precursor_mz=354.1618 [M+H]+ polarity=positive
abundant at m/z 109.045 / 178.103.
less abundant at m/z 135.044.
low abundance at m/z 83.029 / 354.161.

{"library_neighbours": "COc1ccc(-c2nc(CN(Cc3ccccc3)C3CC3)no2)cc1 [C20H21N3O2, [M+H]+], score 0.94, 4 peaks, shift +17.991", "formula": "C20H20FN3O2", "groups": "methoxy; tertiary amine; benzene ring; aryl fluoride", "smiles": "N(Cc1noc(-c2ccc(OC)cc2)n1)(Cc1ccccc1F)C1CC1", "name": "N-[(2-fluorophenyl)methyl]-N-{[5-(4-methoxyphenyl)-1,2,4-oxadiazol-3-yl]methyl}cyclopropanamine", "instrument": "Bruker timsTOF Pro 2", "collision_energy": "20/40/60 eV combined", "ccs": "182.8"}
